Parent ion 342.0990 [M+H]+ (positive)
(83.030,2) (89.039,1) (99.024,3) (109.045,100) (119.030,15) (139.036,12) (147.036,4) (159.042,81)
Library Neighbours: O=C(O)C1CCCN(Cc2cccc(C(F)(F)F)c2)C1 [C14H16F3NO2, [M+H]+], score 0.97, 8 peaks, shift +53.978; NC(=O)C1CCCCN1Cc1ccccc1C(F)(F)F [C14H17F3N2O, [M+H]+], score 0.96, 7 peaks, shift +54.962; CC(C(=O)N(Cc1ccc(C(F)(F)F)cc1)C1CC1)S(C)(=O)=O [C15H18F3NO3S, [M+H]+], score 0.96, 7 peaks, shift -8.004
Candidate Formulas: C12H16F4N3O2P (+0.3 ppm), C16H20FNO2S2 (-0.7 ppm), C11H12F5N5O2 (+1.8 ppm), C13H18F3NO4S (+2.5 ppm), C9H17F2N7OS2 (+3.9 ppm); 78 CHNOPSFCl formulas within 10 ppm
Formula: C13H18F3NO4S
Fragments: 159.042 C8H6F3+; 147.036 C5H9NO2S+; 139.036 C8H5F2+; 119.030 C8H4F+
Groups: alcohol; methoxy; sulfonamide; benzene ring; trifluoromethyl
Smiles: COCC(O)CN(C)S(=O)(=O)c1ccc(C(F)(F)F)cc1C
Instrument: Bruker timsTOF Pro 2
Collision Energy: 60 eV
Ccs: 168.2
